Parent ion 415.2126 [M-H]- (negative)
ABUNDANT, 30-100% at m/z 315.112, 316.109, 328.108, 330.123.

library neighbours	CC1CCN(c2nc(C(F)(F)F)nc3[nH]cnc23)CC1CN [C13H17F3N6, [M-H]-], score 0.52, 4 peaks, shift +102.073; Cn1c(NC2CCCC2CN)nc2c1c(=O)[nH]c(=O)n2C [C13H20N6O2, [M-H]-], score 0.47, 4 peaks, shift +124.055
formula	C25H28N4O2
smiles	COc1ccc(NC(=O)c2ccc(-c3ccncc3)c(C)c2)cc1N1CCN(C)CC1
instrument	Orbitrap ID-X
collision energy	NCE 60
